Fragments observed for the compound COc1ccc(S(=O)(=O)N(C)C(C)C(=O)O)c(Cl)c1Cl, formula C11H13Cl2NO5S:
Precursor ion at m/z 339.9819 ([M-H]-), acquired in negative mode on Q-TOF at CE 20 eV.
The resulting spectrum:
100.040 [5]
174.972 [35]
226.028 [3]
238.935 [100]
267.962 [56]
339.983 [22]
Ion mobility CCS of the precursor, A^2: 171.9
